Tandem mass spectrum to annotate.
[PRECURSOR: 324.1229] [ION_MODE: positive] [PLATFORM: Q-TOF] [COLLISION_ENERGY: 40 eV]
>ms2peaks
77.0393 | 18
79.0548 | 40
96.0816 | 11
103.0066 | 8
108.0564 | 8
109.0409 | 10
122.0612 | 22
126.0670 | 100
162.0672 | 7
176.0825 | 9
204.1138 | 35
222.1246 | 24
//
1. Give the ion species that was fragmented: [M+H]+
2. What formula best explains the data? C14H18ClN5O2
3. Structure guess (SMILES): Cc1cc(O)nc(NC2CC(Cn3cc(Cl)cn3)CC2O)n1
